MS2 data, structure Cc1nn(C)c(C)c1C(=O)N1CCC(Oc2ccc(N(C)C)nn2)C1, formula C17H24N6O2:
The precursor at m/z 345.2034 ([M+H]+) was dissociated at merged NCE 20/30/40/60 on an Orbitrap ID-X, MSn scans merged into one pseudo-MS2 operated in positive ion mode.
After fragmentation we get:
S (>30%): 137.0708 [C7H9N2O+]; 206.1287 [C11H16N3O+]. M (5-30%): 140.0817 [C6H10N3O+]; 96.0443 [C5H6NO+]; 66.0463; 65.0385; 56.0494 [C3H6N+]; 68.0494 [C4H6N+]; 79.0541; 67.0177 [C4H3O+]; 345.2025 [C17H25N6O2+]. W (<5%): 42.0338 [C2H4N+]; 125.0582 [C5H7N3O+]; 53.0385 [C4H5+]; 41.0386 [C3H5+]; 43.0291; 80.0130 [C4H2NO+]; 81.0698; 150.1025 [C8H12N3+]; 69.0334 [C4H5O+].
